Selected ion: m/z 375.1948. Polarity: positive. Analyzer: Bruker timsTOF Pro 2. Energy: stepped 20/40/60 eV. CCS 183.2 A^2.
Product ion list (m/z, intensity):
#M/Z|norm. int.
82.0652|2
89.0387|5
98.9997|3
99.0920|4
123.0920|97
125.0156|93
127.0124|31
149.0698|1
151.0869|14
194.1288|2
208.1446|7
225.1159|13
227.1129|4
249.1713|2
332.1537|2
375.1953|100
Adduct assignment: [M+H]+
What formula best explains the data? C20H27ClN4O
What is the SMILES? Cc1nn(C)c(C)c1CC(=O)N1CCCN(Cc2ccc(Cl)cc2)CC1
